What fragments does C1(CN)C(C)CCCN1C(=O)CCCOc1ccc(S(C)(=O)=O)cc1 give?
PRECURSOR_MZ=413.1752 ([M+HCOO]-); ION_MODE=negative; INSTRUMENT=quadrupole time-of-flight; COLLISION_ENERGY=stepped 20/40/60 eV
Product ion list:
{"peakList": [[92.025,3,"C6H4O-"],[108.021,8,"C6H4O2-"],[155.988,17,"C6H4O3S-"],[171.012,100,"C7H7O3S-"],[413.174,9]]}
CCS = 200.7
